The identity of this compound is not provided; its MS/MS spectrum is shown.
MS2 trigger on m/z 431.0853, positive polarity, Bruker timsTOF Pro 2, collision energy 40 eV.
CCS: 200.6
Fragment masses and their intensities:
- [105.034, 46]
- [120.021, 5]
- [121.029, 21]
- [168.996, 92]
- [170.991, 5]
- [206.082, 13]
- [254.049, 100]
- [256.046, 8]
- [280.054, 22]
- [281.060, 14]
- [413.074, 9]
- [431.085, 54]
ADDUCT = [M+H]+
FORMULA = C19H18N4O4S2
SMILES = O=C(Nc1nc(-c2ccccn2)cs1)c1cccc(S(=O)(=O)N2CCOCC2)c1
